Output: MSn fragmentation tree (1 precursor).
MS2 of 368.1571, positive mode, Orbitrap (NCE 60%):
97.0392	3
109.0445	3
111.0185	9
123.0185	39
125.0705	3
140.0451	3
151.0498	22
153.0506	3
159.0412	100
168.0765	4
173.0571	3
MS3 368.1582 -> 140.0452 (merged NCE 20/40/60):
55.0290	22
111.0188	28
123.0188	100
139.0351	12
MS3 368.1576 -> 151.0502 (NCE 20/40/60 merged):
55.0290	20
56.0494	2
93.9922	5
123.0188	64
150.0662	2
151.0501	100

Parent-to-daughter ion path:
C18H21F3N3O2+ -(C13H15F3)-> C5H6N3O2+
C18H21F3N3O2+ -(C11H14F3N)-> C7H7N2O2+
{"adduct": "[M+H]+", "formula": "C18H20F3N3O2", "smiles": "CC(C)C(NC(=O)c1cnn2c1OCCC2)c1cccc(C(F)(F)F)c1"}
